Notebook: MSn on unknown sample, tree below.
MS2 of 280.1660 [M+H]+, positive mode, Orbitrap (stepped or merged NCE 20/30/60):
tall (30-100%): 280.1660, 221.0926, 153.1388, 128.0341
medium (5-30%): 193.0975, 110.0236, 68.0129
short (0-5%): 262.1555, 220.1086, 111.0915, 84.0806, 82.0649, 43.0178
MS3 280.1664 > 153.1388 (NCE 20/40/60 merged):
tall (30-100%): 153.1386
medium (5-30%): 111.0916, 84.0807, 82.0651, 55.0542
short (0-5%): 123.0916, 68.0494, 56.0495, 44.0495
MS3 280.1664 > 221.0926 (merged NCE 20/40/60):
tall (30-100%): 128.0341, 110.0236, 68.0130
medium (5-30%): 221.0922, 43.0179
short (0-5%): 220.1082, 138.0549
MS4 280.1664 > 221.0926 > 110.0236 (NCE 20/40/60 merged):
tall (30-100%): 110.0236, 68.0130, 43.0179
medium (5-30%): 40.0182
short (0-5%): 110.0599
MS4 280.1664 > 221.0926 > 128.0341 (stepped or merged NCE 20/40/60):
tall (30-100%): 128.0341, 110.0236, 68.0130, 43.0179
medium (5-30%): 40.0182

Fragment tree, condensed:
C14H22N3O3+ -(C5H5NO3)-> C9H17N2+
C14H22N3O3+ -(C3H9N)-> C11H13N2O3+ -(C6H9NO)-> C5H4NO2+
Molecular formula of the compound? C14H21N3O3
Inferred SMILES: CCCNC(=O)C1CCCN(C(=O)c2ncoc2C)C1
